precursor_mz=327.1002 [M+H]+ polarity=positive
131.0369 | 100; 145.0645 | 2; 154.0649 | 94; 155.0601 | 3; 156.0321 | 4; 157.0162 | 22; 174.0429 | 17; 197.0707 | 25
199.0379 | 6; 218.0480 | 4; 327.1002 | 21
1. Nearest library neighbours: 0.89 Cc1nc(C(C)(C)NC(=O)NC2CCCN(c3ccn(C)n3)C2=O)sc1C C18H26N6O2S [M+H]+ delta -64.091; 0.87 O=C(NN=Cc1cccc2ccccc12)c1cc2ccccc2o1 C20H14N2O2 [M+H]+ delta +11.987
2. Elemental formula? C17H15ClN4O
3. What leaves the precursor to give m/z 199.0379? C10H8
4. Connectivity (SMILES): Cc1nn(C)c(C(=O)NN=Cc2cccc3ccccc23)c1Cl
5. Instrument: Orbitrap ID-X
6. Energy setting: 30% (normalized)
